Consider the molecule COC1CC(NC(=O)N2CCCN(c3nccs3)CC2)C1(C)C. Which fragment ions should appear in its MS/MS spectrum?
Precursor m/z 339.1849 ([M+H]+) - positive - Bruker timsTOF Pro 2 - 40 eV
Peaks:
strong (>30%): 127.0331 141.0487 182.0388 184.0910 210.0701
medium (5-30%): 81.0707 113.0171 139.0329 156.0596 167.0641 186.0878
weak (<5%): 101.0170 129.0488 168.0607 182.0753
